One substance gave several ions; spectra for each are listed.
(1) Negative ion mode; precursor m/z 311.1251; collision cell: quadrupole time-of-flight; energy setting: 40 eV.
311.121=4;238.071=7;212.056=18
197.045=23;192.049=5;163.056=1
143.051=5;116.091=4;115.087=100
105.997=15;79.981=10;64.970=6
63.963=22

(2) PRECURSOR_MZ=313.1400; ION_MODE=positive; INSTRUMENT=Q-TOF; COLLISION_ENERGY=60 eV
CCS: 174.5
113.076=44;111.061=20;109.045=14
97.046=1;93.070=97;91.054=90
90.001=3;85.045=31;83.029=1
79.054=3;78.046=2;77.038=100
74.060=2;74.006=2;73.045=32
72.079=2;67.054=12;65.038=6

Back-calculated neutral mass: 312.1324 from 311.1251 as [M-H]-; 312.1327 from 313.1400 as [M+H]+.
formula	C12H22F2N2O3S
fragments	from the [M-H]- precursor, 212.056 C7H12F2NO2S-, 197.045 C7H11F2O2S-, 115.087 C5H11N2O-, 105.997 C2H4NO2S-, 63.963 O2S-
smiles	CCNC(=O)C(C)NS(=O)(=O)CC1CCC(F)(F)CC1
